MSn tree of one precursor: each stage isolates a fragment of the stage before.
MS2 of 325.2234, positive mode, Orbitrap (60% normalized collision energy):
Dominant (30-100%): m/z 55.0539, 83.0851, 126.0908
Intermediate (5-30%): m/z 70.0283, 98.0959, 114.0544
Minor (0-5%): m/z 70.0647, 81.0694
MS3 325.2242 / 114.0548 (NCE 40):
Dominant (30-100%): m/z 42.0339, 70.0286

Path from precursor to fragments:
C16H29N4O3+, minus C11H21N3O gives C5H8NO2+
{"adduct": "[M+H]+", "formula": "C16H28N4O3", "smiles": "O=C(N1CCCCCC1)N1CCN(C(=O)N2CCOCC2)CC1"}
